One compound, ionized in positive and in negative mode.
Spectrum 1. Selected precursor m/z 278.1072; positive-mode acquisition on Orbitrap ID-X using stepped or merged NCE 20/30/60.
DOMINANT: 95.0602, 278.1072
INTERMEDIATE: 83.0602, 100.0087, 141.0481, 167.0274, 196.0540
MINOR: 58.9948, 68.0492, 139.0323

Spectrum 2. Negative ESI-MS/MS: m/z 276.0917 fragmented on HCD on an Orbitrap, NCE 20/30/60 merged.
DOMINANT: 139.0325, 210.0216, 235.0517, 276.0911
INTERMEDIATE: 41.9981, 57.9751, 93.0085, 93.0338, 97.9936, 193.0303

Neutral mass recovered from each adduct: 277.0999 from 278.1072 as [M+H]+, 277.0990 from 276.0917 as [M-H]-.
{"formula": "C12H15N5OS", "fragments": "from the [M+H]+ precursor, 196.0540 C8H10N3OS+, 167.0274 C7H7N2OS+, 141.0481 C6H9N2S+, 95.0602 C5H7N2+, 83.0602 C4H7N2+", "smiles": "Cn1nccc1CNC(=O)c1cnc(NC2CC2)s1"}
